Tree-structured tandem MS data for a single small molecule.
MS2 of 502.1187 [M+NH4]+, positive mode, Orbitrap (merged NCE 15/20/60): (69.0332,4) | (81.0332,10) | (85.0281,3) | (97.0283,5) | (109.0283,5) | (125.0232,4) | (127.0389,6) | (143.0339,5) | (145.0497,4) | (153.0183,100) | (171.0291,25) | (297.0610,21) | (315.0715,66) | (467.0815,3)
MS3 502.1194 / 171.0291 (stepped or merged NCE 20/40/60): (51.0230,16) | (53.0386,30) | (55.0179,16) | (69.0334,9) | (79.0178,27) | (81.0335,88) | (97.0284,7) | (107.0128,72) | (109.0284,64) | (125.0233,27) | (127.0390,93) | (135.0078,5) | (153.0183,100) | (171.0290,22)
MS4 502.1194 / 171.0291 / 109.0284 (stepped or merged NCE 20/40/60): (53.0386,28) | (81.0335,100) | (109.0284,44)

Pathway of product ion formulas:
C20H24NO14+, minus C13H17NO9 gives C7H7O5+, minus CH2O3 gives C6H5O2+
1. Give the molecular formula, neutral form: C20H20O14
2. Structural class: Phenylpropanoids and polyketides > Tannins
3. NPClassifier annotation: Shikimates and Phenylpropanoids; Phenolic acids (C6-C1); Gallotannins
4. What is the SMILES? O=C(OCC1OC(OC(=O)c2cc(O)c(O)c(O)c2)C(O)C(O)C1O)c1cc(O)c(O)c(O)c1
